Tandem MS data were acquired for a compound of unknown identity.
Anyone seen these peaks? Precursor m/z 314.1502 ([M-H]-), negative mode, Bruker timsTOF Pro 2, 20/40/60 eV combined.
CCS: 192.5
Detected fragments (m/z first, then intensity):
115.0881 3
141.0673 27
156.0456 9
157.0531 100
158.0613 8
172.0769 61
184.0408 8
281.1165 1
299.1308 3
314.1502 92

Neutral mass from [M-H]-: 314.1502 + 1.0073 = 315.1575 Da.
Accurate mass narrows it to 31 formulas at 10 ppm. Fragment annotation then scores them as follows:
C11H22N7O2P +0.7 ppm, 91%
C10H18FN9O2 +2.3 ppm, 95%
C17H21N3O3 -2.6 ppm, 99%
Assigned: C17H21N3O3; ppm error -2.6; rings + double bonds 9.
Observed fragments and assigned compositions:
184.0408 C11H6NO2-, loss of C6H14N2O
172.0769 C11H10NO-, loss of C6H10N2O2
158.0613 C10H8NO-, loss of C7H12N2O2
157.0531 C10H7NO-, loss of C7H13N2O2
156.0456 C10H6NO-, loss of C7H14N2O2
141.0673 C6H9N2O2-, loss of C11H11NO
Note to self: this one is CCNC(=O)C(C)NC(=O)c1c[nH]cc1-c1ccccc1OC, C17H21N3O3.
